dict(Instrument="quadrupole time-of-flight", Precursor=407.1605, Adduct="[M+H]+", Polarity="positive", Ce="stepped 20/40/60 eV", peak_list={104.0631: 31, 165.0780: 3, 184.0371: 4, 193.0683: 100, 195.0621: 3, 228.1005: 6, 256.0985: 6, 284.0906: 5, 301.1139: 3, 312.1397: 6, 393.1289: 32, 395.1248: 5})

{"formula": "C23H22N2O5", "smiles": "CC1Oc2ccccc2N(CC(=O)N(Cc2ccc(O)cc2)Cc2ccco2)C1=O"}
